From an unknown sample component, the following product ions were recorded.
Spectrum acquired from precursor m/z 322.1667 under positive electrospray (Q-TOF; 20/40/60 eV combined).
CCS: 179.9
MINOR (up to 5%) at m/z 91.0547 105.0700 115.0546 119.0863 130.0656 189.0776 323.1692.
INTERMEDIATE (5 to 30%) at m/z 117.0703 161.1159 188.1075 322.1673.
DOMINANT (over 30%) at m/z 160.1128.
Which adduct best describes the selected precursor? [M+H]+. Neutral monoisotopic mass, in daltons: 321.1590. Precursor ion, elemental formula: C18H20N5O+. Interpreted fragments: 188.1075 C12H14NO+, 160.1128 C11H14N+, 117.0703 C9H9+. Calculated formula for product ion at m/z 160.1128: C11H14N+. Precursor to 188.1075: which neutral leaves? C6H6N4. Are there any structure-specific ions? 91.0547 = benzyl/tropylium. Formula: C18H19N5O. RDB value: 12. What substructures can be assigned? amide, tertiary amine, benzene ring, pyrazole, pyrimidine. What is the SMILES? CC(C(=O)Nc1ccnc2ccnn12)N1CCc2ccccc2C1. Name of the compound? N-{pyrazolo[1,5-a]pyrimidin-7-yl}-2-(1,2,3,4-tetrahydroisoquinolin-2-yl)propanamide.
